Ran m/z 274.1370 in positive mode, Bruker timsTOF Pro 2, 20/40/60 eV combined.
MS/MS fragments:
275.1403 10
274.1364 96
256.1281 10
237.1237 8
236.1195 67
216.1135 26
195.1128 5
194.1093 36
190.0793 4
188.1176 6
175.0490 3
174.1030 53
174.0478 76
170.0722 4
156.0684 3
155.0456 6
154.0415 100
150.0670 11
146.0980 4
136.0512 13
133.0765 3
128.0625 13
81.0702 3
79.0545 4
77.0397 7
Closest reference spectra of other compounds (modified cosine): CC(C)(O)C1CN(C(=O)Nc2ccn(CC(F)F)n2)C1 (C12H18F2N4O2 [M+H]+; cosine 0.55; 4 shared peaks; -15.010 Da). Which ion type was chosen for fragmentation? [M+H]+. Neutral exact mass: 273.1289. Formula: C12H17F2N3O2. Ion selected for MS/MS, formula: C12H18F2N3O2+. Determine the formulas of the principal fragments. 236.1195 C12H15FN3O+; 194.1093 C10H13FN3+; 174.1030 C10H12N3+; 174.0478 C6H6F2N3O+; 154.0415 C6H5FN3O+. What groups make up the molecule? amide; alcohol; pyrazole. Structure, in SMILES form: Cc1[nH]nc(C(F)F)c1NC(=O)CC1(O)CCCC1.
